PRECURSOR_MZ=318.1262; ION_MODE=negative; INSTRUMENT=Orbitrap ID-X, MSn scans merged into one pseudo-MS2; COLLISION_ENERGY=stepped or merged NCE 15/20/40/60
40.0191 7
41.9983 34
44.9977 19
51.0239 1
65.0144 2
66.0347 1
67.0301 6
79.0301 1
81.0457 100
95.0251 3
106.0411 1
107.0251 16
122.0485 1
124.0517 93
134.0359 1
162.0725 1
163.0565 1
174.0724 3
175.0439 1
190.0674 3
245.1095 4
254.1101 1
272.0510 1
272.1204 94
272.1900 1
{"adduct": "[M+HCOO]-", "candidate_formulas": "C15H16FN3O (+0.9 ppm), C17H20ClN (-1.6 ppm), C7H20FN5O3S (+3.3 ppm); 5 CHNOPSFCl formulas within 5 ppm", "formula": "C15H16FN3O", "neutral_losses": "CH2O2 (formic acid from the adduct) to 272.1204", "smiles": "c1cn[nH]c1CC(=O)NC1CC1(C)c1ccc(F)cc1"}
